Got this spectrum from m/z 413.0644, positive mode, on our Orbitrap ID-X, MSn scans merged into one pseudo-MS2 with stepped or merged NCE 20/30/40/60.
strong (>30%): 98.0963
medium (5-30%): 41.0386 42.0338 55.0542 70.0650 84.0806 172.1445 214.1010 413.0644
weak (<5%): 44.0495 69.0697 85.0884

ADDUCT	[M+H]+
FORMULA	C16H21BrN4O2S
GROUPS	amide, tertiary amine, benzene ring, piperidine, aryl bromide
SMILES	Brc1ccc(C(=O)NC(=S)NNC(=O)CCN2CCCCC2)cc1
